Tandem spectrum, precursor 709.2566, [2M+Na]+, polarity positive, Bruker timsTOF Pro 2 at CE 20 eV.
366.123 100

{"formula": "C18H18FN3O3", "precursor_ion": "C36H36F2N6NaO6+"}
